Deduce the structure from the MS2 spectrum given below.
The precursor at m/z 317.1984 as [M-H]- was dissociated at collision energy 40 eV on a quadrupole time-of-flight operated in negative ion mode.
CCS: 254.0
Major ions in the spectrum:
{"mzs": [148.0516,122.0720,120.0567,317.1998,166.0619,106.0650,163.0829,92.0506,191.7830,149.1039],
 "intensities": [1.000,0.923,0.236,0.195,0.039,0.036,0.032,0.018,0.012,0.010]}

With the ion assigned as [M-H]-, the free molecule has mass 317.1984 + 1.0073 = 318.2057.
13 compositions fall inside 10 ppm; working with C17H26N4O2 (+0.3 ppm; RDBE 7).
Going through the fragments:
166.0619 C7H8N3O2-, loss of C10H17N
148.0516 C7H6N3O-, loss of C10H19NO
122.0720 C6H8N3-, loss of C11H17NO2
120.0567 C6H6N3-, loss of C11H19NO2
106.0650 C7H8N-, loss of C10H17N3O2
Spectrum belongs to 4-(2-cyclohexylmorpholine-4-carbonyl)-4,5,6,7-tetrahydro-1H-1,2,3-benzotriazole (C17H26N4O2); structure given as O=C(C1CCCc2[nH]nnc21)N1CCOC(C2CCCCC2)C1.
